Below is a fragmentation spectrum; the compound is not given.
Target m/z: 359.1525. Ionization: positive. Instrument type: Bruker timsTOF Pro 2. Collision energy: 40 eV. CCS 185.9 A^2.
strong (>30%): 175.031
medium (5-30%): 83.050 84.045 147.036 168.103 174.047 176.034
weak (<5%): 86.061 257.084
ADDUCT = [M+H]+
FORMULA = C18H19FN4O3
NAME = 7-fluoro-N-[1-(oxan-4-yl)-2-oxopyrrolidin-3-yl]quinoxaline-6-carboxamide
SMILES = O=C(NC1CCN(C2CCOCC2)C1=O)c1cc2nccnc2cc1F
